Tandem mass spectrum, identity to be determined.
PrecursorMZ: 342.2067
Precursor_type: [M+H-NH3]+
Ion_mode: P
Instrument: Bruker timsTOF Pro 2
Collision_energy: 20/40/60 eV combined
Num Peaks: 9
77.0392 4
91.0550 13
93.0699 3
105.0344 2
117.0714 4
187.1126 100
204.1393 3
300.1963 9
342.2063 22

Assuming [M+H-NH3]+, what neutral mass results? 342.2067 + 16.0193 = 358.2260 Da.
29 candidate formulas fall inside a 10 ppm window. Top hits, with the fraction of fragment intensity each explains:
C21H30N2O3 +0.9 ppm, 100%
C14H30N8OS -1.0 ppm, 100%
C15H31N6O2P +3.8 ppm, 100%
C14H27FN8O2 +5.2 ppm, 100%
C17H26N8O +8.4 ppm, 100%
Fragment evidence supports C21H30N2O3 and C17H26N8O equally; accepted formula C21H30N2O3 at +0.9 ppm with RDBE 8.
Annotated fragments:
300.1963 C19H26NO2+, loss of C2H2O
204.1393 C13H18NO+, loss of C8H10O2
187.1126 C13H15O+, loss of C8H13NO2
117.0714 C9H9+, loss of C12H19NO3
91.0550 C7H7+, loss of C14H21NO3; benzyl/tropylium
77.0392 C6H5+, loss of C15H23NO3; phenyl
Q: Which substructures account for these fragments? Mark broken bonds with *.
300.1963 *C(NC(=O)c1ccc(C2CCCCC2)cc1)C1CCOCC1
204.1393 *NC(=O)c1ccc(C2CCCCC2)cc1
187.1126 *C(=O)c1ccc(C2CCCCC2)cc1
77.0392 *c1ccc(*)cc1
Here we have 3-[(4-cyclohexylphenyl)formamido]-3-(oxan-4-yl)propanamide, C21H30N2O3, whose SMILES is NC(=O)CC(NC(=O)c1ccc(C2CCCCC2)cc1)C1CCOCC1.
